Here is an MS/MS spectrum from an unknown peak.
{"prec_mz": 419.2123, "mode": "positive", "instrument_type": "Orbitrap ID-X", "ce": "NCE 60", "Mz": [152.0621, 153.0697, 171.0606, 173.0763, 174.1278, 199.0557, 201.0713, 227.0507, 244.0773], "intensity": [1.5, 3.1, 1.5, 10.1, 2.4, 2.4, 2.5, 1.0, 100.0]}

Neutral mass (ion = [M+H]+): 419.2123 - 1.0073 = 418.2050 Da.
formula_candidates=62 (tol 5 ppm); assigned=C26H27FN2O2; error=-1.5 ppm; rdbe=14
Fragment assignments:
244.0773 C14H11FNO2+, loss of C12H17N
173.0763 C12H10F+, loss of C14H18N2O2
153.0697 C12H9+, loss of C14H19FN2O2
Observed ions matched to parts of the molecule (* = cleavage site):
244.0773 *Cc1ccc(Oc2ccc(C(N)=O)cc2F)cc1
Identified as Aticaprant (C26H27FN2O2); SMILES: Cc1cc(C)cc(C2CCCN2Cc2ccc(Oc3ccc(C(N)=O)cc3F)cc2)c1
Chemical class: Diphenylethers
